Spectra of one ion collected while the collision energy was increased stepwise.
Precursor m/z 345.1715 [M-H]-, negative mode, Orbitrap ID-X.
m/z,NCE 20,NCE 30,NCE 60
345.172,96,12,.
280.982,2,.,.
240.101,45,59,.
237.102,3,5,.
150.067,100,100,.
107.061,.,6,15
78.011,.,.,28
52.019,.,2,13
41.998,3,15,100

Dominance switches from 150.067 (C7H8N3O-) to 41.998 (CNO-) across the collision energy range.
Fragments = 240.101 C13H12N4O-; 150.067 C7H8N3O-; 107.061 C6H7N2-; 41.998 CNO-
Formula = C21H22N4O
Smiles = C(=O)(NC(Cc1ccc(C)cc1)c1ccccn1)c1n[nH]c2c1CCC2
